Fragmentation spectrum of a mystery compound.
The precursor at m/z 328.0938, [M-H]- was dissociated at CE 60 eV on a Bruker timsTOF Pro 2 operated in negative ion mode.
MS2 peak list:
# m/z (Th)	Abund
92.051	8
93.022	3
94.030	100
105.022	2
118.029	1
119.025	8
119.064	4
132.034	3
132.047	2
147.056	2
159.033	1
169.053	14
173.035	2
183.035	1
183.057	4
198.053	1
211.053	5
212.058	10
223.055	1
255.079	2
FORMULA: C16H15N3O5
SMILES: COc1ccnc(C(=O)Nc2ccc(C(=O)NCC(=O)O)cc2)c1
